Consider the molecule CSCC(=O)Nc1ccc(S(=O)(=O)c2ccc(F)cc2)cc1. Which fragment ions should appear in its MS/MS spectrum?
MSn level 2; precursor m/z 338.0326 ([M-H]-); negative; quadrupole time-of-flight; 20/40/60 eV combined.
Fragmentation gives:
strong (>30%): 250.0348 [C12H9FNO2S-] 338.0334 [C15H13FNO3S2-]
medium (5-30%): 91.0431 [C6H5N-] 107.0380 155.0045 [C6H5NO2S-]
weak (<5%): 95.0302 [C6H4F-] 158.9918 [C6H4FO2S-] 186.0726
CCS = 179.2
